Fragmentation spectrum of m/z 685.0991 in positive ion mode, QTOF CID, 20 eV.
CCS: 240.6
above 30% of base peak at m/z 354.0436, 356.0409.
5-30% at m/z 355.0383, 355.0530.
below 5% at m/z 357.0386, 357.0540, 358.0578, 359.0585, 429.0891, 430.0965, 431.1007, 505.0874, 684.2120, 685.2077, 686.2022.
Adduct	[2M+Na]+
Formula	C16H14ClN3OS
Precursor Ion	C32H28Cl2N6NaO2S2+
Fragments	354.0436 C16H14ClN3NaOS+
